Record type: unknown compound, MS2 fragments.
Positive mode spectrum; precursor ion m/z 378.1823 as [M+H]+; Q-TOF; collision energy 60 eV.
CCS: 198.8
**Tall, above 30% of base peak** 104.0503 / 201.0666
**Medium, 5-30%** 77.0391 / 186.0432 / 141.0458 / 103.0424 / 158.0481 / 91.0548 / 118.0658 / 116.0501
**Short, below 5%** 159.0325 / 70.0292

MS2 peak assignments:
201.0666 C11H9N2O2+, 186.0432 C10H6N2O2+, 158.0481 C9H6N2O+, 141.0458 C9H5N2+, 118.0658 C8H8N+, 91.0548 C7H7+, 77.0391 C6H5+, 70.0292 C3H4NO+
Proposed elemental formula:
C22H23N3O3
Top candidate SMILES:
COc1cn(-c2ccccc2)nc1C(=O)N1CCC(c2ccc(O)cc2)CC1
